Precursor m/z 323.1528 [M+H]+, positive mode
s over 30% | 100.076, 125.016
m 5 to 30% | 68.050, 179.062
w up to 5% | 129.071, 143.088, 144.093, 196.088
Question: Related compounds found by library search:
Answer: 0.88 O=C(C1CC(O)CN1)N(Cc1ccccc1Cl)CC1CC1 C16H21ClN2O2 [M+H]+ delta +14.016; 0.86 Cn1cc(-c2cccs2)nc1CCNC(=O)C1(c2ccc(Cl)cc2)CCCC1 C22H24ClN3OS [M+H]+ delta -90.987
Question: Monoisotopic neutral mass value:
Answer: 322.1448
Question: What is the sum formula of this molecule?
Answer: C17H23ClN2O2
Question: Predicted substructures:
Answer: amide, methoxy, secondary amine, benzene ring, pyrrolidine, aryl chloride
Question: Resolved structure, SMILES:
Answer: COC1CNC(C(=O)NCC2(c3ccccc3Cl)CCC2)C1
Question: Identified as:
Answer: (2R,4S)-N-{[1-(2-chlorophenyl)cyclobutyl]methyl}-4-methoxypyrrolidine-2-carboxamide
Question: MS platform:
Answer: Bruker timsTOF Pro 2
Question: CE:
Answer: 40 eV
Question: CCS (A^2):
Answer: 169.0
